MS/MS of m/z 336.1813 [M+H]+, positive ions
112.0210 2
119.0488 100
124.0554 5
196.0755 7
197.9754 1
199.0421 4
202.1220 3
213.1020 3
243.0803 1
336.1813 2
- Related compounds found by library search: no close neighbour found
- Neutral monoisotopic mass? 335.1746
- Anyone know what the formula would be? C19H21N5O
- Interpret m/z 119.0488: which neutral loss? C11H15N5
- What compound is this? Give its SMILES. Cc1ccc(C(=O)N2CCC(Nc3ncnn4cccc34)CC2)cc1
- Name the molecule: 1-(4-methylbenzoyl)-N-{pyrrolo[2,1-f][1,2,4]triazin-4-yl}piperidin-4-amine
- MS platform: Orbitrap ID-X
- Which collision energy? NCE 30
